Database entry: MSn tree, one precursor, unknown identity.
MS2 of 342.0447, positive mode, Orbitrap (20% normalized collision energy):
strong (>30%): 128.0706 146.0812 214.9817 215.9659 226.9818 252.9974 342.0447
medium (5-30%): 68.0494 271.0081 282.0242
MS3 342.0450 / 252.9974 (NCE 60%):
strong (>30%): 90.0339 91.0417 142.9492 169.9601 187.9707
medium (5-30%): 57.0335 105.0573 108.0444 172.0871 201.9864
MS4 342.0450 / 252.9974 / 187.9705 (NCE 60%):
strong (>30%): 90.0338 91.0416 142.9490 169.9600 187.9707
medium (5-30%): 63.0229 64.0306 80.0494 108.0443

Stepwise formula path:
C13H17BrN3O3+, minus C3H7NO2 gives C10H10BrN2O+
Precursor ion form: [M+H]+. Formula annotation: C13H16BrN3O3. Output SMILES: COCC(=O)NC1CN(C(=O)c2nc(C)ccc2Br)C1.
